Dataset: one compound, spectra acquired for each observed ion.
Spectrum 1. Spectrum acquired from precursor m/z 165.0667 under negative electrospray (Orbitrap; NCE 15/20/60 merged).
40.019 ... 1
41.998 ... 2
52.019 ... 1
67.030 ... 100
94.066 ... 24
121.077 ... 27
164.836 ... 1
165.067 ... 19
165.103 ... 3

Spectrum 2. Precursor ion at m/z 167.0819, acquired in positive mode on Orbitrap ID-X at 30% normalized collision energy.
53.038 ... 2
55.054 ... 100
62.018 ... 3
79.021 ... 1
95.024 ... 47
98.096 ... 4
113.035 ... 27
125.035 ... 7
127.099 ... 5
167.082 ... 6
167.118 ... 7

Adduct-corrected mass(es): 166.0740 from 165.0667 as [M-H]-, 166.0746 from 167.0819 as [M+H]+.
Deduce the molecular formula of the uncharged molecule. C8H10N2O2. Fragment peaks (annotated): from the [M+H]+ precursor, 125.035 C5H5N2O2+; 113.035 C4H5N2O2+; 95.024 C4H3N2O+; 55.054 C4H7+. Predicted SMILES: O=C(O)c1ccnn1CC1CC1.
